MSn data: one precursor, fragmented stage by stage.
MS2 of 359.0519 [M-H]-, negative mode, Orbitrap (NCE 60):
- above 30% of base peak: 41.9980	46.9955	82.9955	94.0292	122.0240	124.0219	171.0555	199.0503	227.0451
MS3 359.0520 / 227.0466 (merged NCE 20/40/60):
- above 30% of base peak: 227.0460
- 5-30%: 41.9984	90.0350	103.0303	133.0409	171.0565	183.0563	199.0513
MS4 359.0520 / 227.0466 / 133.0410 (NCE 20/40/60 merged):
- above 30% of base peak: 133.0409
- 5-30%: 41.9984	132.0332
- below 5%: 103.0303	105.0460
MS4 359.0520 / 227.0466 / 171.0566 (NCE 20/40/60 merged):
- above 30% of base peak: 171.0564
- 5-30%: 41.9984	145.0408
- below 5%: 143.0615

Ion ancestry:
C17H15N2O3S2-, minus C5H8S2 gives C12H7N2O3-, minus C5H2O2 gives C7H5N2O-
C17H15N2O3S2-, minus C5H8S2 gives C12H7N2O3-, minus C2O2 gives C10H7N2O-
1. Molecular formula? C17H16N2O3S2
2. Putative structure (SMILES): CSc1ncccc1C(=O)NCC(O)(c1ccoc1)c1cccs1
3. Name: N-[2-(furan-3-yl)-2-hydroxy-2-(thiophen-2-yl)ethyl]-2-(methylsulfanyl)pyridine-3-carboxamide
